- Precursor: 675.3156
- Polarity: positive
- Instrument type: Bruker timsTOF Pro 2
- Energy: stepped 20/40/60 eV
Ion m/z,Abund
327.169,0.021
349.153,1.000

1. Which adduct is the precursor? [2M+Na]+
2. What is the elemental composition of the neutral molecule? C19H22N2O3
